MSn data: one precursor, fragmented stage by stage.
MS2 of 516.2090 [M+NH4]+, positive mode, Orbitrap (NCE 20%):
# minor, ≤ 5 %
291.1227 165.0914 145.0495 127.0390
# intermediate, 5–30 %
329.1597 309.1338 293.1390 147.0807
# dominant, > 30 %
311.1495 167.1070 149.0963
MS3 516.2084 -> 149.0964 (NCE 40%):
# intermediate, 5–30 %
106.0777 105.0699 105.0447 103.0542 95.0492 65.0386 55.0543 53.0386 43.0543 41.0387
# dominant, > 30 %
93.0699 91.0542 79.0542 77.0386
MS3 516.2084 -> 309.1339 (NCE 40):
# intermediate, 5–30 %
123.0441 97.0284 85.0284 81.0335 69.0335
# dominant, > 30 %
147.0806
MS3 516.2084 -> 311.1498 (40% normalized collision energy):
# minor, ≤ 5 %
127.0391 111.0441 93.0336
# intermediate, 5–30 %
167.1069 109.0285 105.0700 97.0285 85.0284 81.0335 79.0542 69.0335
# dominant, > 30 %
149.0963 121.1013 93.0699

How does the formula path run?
C23H34NO12+ -(C13H21NO11)-> C10H13O+
C23H34NO12+ -(C7H13NO6)-> C16H21O6+
C23H34NO12+ -(C7H11NO6)-> C16H23O6+
{"formula": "C23H30O12", "class": "Hydrolyzable tannins", "np_class": "Shikimates and Phenylpropanoids; Phenolic acids (C6-C1); Gallotannins", "smiles": "CC(C)(O)C1CC=C(C(=O)OCC2OC(Oc3cc(C(=O)O)cc(O)c3O)C(O)C(O)C2O)CC1", "name": "cypellocarpin A"}
